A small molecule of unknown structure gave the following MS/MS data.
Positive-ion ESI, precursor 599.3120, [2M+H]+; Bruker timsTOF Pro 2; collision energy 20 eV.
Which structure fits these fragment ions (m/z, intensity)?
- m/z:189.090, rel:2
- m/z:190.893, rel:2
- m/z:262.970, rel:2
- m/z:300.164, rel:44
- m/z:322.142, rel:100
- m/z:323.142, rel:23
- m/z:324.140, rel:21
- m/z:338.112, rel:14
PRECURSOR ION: C36H43N2O6+
FORMULA: C18H21NO3
RDBE: 9
SMILES: C1CN(C(=O)c2ccoc2)CCC1Oc1ccc(C)c(C)c1
